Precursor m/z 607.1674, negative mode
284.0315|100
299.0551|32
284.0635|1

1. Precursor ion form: [M-H]-
2. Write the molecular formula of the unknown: C28H32O15
3. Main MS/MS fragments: 299.0551 C16H11O6-; 284.0315 C15H8O6-
4. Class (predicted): Phenylpropanoids and polyketides / Flavonoids
5. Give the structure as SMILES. COc1ccc(-c2cc(=O)c3c(O)cc(OC4OC(CO)C(O)C(O)C4OC4OC(C)C(O)C(O)C4O)cc3o2)cc1O
6. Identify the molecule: Neodiosmin
7. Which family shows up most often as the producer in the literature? Rutaceae
8. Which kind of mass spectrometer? Orbitrap ID-X
9. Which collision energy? 60% (normalized)
